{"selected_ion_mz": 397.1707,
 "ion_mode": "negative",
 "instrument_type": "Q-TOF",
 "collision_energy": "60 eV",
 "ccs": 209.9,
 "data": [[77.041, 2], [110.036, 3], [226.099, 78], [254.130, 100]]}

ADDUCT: [M-H]-
NEUTRAL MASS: 398.1776
FORMULA: C21H26N4O2S
SMILES: O=C(Nc1nnc(C2CCOCC2)s1)N1CC(c2ccccc2)C2(CCC2)C1
NAME: N-[5-(oxan-4-yl)-1,3,4-thiadiazol-2-yl]-8-phenyl-6-azaspiro[3.4]octane-6-carboxamide
